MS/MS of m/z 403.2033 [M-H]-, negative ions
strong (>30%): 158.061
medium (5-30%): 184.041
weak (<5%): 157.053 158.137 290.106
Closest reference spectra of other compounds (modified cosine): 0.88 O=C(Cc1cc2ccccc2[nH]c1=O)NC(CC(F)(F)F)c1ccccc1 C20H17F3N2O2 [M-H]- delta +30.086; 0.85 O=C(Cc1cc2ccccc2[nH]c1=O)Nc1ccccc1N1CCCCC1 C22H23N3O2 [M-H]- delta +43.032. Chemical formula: C25H28N2O3. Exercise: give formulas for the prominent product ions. 184.041 C11H6NO2-, 158.061 C10H8NO-, 157.053 C10H7NO-. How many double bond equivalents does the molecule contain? 13. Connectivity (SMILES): O=C(Cc1cc2ccccc2[nH]c1=O)NC(c1ccccc1)C1(CO)CCCCC1. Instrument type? Bruker timsTOF Pro 2. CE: 40 eV. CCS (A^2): 200.8.
